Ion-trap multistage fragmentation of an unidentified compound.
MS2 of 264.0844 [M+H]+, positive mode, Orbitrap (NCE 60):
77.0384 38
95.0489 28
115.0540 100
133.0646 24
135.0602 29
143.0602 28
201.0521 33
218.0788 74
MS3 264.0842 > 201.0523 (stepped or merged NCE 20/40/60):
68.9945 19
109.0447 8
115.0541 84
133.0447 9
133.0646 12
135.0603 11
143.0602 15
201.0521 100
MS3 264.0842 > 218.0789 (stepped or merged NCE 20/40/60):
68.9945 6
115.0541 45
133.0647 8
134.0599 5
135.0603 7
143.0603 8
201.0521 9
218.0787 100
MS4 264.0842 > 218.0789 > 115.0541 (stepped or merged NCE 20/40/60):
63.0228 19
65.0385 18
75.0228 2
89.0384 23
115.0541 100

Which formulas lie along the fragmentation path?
C11H13F3NO3+ -(CH5NO2)-> C10H8F3O+
C11H13F3NO3+ -(CH2O2)-> C10H11F3NO+ -(CH4F3NO)-> C9H7+
Q: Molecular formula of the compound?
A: C11H12F3NO3
Q: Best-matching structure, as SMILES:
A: c1(CC(C)(N)C(=O)O)ccc(OC(F)(F)F)cc1
